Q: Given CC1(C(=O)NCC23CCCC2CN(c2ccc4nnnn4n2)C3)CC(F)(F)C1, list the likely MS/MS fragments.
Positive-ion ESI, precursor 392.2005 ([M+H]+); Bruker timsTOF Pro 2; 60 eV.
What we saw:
large: 77.020 [C3H3F2+], 85.045 [C5H6F+], 91.054 [C7H7+], 105.052, 145.077, 146.086
medium: 77.039, 79.055 [C6H7+], 80.051, 93.046, 93.070 [C7H9+], 95.086 [C7H11+], 105.070, 118.066, 120.082, 132.082 [C6H11FNO+], 159.092, 160.113, 173.108, 245.165
Collision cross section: 186.3
